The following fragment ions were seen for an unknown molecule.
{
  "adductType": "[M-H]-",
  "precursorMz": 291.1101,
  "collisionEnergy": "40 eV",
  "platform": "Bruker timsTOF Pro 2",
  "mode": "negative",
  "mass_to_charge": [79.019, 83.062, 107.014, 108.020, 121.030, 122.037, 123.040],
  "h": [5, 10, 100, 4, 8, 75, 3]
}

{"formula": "C13H16N4O4", "smiles": "CCCn1nnnc1COc1ccc(C(=O)O)cc1OC"}
